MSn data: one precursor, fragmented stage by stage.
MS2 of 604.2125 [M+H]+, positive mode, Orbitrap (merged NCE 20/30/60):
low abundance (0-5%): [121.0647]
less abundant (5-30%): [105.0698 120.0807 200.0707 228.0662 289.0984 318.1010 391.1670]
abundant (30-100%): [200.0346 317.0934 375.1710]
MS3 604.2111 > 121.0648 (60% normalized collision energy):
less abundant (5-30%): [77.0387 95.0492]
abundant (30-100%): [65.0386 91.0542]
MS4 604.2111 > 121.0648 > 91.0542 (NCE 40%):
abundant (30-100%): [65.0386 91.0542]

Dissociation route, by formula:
C32H34N3O7S+ -(C24H25N3O6S)-> C8H9O+ -(CH2O)-> C7H7+
formula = C32H33N3O7S
smiles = c12ncccc1c(OCC)c1c(c2OCC)CN(c2ccc(CS(=O)(=O)NC(=O)Cc3ccccc3OC)cc2C)C1=O
